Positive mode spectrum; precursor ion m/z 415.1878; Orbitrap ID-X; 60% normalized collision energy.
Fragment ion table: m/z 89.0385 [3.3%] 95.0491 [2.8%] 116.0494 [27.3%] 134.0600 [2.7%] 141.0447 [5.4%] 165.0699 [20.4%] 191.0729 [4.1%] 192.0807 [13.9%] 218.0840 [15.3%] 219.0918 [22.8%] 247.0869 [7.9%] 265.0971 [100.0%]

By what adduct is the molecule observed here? [M+H]+
Predicted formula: C23H22N6O2
Please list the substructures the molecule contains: amide; benzene ring; pyrazole
Structure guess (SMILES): CN(C)C(=O)Cn1ccc(NC(=O)c2cc(-c3ccccc3)n(-c3ccccc3)n2)n1
